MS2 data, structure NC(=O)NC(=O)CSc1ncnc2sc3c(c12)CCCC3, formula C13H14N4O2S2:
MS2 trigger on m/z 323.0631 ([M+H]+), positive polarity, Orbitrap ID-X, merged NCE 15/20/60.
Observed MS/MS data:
160.021 56, 174.037 47, 187.032 132, 219.004 83, 220.012 64, 235.036 595, 263.031 999, 306.037 311
